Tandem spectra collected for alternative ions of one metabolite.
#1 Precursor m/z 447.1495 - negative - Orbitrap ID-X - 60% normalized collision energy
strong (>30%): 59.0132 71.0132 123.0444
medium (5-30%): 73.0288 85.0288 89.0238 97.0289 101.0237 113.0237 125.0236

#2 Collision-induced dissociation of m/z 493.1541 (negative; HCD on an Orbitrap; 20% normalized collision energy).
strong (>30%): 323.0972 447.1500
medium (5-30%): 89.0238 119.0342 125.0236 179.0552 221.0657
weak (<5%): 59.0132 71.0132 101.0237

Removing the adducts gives 448.1568 from 447.1495 as [M-H]-; 448.1559 from 493.1541 as [M+HCOO]-.
- Elemental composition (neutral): C19H28O12
- What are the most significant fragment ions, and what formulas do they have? from the [M+HCOO]- precursor, 447.1500 C19H27O12-, 323.0972 C12H19O10-, 179.0552 C6H11O6-, 119.0342 C4H7O4-, 89.0238 C3H5O3-
- Molecule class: Organic oxygen compounds > Organooxygen compounds
- Which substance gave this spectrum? Orcinol gentiobioside
- Resolved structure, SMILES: Cc1cc(O)cc(OC2OC(COC3OC(CO)C(O)C(O)C3O)C(O)C(O)C2O)c1
